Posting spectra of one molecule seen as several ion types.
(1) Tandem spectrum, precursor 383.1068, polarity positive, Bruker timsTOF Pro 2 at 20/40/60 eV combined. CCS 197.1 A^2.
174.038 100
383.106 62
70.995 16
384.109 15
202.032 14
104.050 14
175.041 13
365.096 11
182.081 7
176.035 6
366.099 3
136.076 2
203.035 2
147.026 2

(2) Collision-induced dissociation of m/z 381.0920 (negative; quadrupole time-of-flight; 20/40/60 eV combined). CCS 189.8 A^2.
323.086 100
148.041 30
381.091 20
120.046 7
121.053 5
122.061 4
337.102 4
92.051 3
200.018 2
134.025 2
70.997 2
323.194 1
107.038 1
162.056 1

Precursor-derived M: 382.0995 from 383.1068 as [M+H]+, 382.0993 from 381.0920 as [M-H]-.
Predicted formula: C20H18N2O4S. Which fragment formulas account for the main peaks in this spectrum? from the [M+H]+ precursor, 365.096 C20H17N2O3S+; 202.032 C11H8NOS+; 182.081 C9H12NO3+; 174.038 C10H8NS+; 104.050 C7H6N+. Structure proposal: Cc1cc(OCC(=O)O)ccc1NC(=O)Cc1csc(-c2ccccc2)n1. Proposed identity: 2-{3-methyl-4-[2-(2-phenyl-1,3-thiazol-4-yl)acetamido]phenoxy}acetic acid.
